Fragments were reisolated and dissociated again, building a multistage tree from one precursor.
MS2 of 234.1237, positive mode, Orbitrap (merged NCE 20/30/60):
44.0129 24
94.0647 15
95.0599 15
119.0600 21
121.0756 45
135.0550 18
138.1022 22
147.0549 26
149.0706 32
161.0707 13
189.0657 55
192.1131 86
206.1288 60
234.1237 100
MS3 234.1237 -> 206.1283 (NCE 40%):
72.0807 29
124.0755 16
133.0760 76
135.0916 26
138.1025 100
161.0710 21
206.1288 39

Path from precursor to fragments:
C12H16N3O2+ -(CO)-> C11H16N3O+
Adduct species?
[M+H-H2O]+
Top-ranked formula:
C12H17N3O3
Annotation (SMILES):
CCN1C(=O)CCC(C(=O)O)C1c1cnn(C)c1
